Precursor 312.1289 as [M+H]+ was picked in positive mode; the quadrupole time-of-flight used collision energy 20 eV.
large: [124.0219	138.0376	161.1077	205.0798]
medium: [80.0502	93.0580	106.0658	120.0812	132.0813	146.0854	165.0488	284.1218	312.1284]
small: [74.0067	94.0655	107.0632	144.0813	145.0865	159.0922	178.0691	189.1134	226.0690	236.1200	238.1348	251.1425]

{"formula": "C16H17N5S", "smiles": "Cc1cccc(C)c1-n1nnnc1CSCc1ccncc1", "name": "4-[({[1-(2,6-dimethylphenyl)-1H-1,2,3,4-tetrazol-5-yl]methyl}sulfanyl)methyl]pyridine"}
